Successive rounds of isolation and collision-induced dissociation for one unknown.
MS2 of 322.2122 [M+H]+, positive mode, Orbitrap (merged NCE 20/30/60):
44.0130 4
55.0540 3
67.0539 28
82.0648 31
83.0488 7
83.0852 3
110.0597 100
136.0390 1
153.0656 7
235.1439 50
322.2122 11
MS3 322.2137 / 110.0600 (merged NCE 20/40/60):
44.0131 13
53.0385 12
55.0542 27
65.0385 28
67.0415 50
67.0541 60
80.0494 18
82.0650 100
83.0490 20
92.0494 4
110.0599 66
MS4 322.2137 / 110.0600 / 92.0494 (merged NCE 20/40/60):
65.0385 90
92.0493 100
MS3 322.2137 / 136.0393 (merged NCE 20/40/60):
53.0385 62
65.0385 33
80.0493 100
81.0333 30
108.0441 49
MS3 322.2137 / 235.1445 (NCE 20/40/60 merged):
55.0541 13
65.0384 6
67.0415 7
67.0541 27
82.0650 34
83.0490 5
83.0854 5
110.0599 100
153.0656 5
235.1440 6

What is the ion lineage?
C17H28N3O3+, minus C11H20N2O2 gives C6H8NO+, minus H2O gives C6H6N+
C17H28N3O3+, minus C10H22N2O gives C7H6NO2+
C17H28N3O3+, minus C4H9NO gives C13H19N2O2+
FORMULA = C17H27N3O3
SMILES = O=C(NCC(c1ccco1)N1CCOCC1)NC1CCCCC1
